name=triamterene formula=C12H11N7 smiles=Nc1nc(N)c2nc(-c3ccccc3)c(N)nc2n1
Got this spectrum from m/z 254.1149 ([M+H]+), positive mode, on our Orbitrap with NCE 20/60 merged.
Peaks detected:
m/z:104.0494, I:258
m/z:116.0495, I:43
m/z:143.0604, I:88
m/z:168.0557, I:132
m/z:195.0665, I:115
m/z:210.0775, I:49
m/z:237.0884, I:167, ion:C12H9N6+
m/z:254.1146, I:999, ion:C12H12N7+
